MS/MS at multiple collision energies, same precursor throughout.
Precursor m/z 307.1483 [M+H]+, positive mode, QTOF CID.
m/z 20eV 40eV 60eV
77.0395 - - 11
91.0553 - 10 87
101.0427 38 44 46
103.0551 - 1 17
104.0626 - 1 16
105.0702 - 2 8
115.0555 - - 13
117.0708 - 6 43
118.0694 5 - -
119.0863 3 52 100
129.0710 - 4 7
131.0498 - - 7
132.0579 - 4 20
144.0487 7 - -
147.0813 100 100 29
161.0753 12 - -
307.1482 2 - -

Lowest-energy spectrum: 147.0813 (C10H11O+) on top. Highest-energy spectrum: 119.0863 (C9H11+) on top.
{"formula": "C16H22N2O2S", "smiles": "Cc1cccc2c1OCCC2NC(=O)NCC1CCCS1"}
